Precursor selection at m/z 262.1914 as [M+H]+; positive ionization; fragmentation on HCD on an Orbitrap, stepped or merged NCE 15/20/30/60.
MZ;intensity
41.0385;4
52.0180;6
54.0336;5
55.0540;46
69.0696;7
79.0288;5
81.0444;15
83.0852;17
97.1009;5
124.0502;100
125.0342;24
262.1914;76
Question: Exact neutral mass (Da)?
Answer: 261.1841
Question: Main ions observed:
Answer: 124.0502 C5H6N3O+, 83.0852 C6H11+, 81.0444 C4H5N2+, 69.0696 C5H9+, 55.0540 C4H7+
Question: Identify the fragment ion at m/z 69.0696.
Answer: C5H9+
Question: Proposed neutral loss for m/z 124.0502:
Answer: C10H18
Question: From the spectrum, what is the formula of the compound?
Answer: C15H23N3O
Question: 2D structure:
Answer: CC(CCC1CCCCC1)NC(=O)c1cccnn1
